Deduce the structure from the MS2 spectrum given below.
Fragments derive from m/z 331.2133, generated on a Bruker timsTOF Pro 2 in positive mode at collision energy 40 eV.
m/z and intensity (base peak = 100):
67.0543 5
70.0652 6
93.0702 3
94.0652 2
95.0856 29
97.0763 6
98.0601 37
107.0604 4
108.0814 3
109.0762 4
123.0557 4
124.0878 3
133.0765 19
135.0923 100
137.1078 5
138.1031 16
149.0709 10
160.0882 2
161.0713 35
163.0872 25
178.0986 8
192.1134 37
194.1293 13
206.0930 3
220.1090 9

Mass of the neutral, [M+H]+ basis: 331.2133 - 1.0073 = 330.2060 Da
Candidates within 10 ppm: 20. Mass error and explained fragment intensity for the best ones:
C18H26N4O2 +1.4 ppm, 100%
C13H27ClN8 +3.9 ppm, 82%
C11H23FN10O +6.0 ppm, 88%
Scoring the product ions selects C18H26N4O2 (mass error +1.4 ppm, RDBE 8).
Assigned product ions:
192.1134 C10H14N3O+, loss of C8H13NO
161.0713 C9H9N2O+, loss of C9H18N2O
135.0923 C8H11N2+, loss of C10H16N2O2
98.0601 C5H8NO+, loss of C13H19N3O
95.0856 C7H11+, loss of C11H16N4O2
Structure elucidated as Cc1c(C2C(C(=O)NCC3=CCCCC3)CC(=O)N2C)cnn1C; its formula is C18H26N4O2.
